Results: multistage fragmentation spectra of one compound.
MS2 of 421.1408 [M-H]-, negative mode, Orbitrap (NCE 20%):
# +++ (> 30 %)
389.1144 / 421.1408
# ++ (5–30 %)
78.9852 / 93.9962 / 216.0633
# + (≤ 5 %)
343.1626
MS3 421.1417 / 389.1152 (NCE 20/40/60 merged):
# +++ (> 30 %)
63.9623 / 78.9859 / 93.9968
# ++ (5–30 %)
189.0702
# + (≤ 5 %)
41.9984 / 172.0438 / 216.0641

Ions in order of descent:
C18H24F3N2O4S-, minus CH4O gives C17H20F3N2O3S-
FORMULA	C18H25F3N2O4S
SMILES	COC1(CNC(=O)CCc2ccc(C(F)(F)F)cc2)CCN(S(C)(=O)=O)CC1
